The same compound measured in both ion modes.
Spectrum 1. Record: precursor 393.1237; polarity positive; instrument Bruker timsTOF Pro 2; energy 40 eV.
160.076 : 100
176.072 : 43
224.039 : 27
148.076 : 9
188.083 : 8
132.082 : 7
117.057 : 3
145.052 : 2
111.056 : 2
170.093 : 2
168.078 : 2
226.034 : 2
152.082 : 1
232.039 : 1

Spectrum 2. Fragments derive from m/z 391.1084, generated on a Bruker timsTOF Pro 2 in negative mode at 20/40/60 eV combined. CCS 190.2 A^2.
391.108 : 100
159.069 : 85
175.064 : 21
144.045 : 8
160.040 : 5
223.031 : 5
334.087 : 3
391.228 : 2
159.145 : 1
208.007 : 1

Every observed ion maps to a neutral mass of 392.1164 from 393.1237 as [M+H]+; 392.1157 from 391.1084 as [M-H]-.
FORMULA	C17H20N4O5S
FRAGMENTS	from the [M+H]+ precursor, 224.039 C10H10NO3S+, 160.076 C10H10NO+, 148.076 C9H10NO+, 132.082 C9H10N+, 117.057 C8H7N+
SMILES	Cc1nnc(C2CN(S(=O)(=O)c3ccc4c(c3)C(C)(C)C(=O)N4)CCO2)o1
